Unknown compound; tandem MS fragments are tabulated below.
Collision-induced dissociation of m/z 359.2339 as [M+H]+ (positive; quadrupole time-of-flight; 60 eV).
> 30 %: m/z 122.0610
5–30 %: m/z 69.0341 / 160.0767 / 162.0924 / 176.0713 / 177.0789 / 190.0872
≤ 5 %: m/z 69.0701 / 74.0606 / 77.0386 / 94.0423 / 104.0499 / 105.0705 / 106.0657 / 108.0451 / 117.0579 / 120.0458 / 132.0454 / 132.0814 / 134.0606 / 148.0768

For [M+H]+ the neutral molecule weighs 359.2339 - 1.0073 = 358.2266.
Searched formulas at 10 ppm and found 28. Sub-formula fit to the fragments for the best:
C14H30N8OS +0.8 ppm, 78%
C21H30N2O3 +2.7 ppm, 99%
C15H31N6O2P +5.6 ppm, 80%
C14H27FN8O2 +7.0 ppm, 80%
C18H32ClFN4 -9.3 ppm, 75%
best_formula=C21H30N2O3 ppm_error=+2.7 rdbe=8
Fragment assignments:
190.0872 C11H12NO2+, loss of C10H19NO
177.0789 C10H11NO2+, loss of C11H20NO
176.0713 C10H10NO2+, loss of C11H21NO
162.0924 C10H12NO+, loss of C11H19NO2
160.0767 C10H10NO+, loss of C11H21NO2
148.0768 C9H10NO+, loss of C12H21NO2
122.0610 C7H8NO+, loss of C14H23NO2
105.0705 C8H9+, loss of C13H22N2O3
69.0341 C4H5O+, loss of C17H26N2O2
Cleavage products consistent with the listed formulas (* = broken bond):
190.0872 *COc1ccc(N2CCCC2=O)cc1
177.0789 *Oc1ccc(N2CCCC2=O)cc1
176.0713 *Oc1ccc(N2CCCC2=O)cc1
162.0924 *c1ccc(N2CCCC2=O)cc1
Our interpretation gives N-cyclooctyl-N-methyl-2-[4-(2-oxopyrrolidin-1-yl)phenoxy]acetamide (C21H30N2O3): CN(C(=O)COc1ccc(N2CCCC2=O)cc1)C1CCCCCCC1
